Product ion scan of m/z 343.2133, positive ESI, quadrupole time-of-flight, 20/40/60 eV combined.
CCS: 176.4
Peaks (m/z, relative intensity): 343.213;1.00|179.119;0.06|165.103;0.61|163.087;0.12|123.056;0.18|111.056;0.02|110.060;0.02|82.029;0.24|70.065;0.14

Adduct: [M+H]+
Formula: C19H26N4O2
Smiles: CCc1nocc1CN1CCC(Oc2cccnc2N2CCCC2)C1
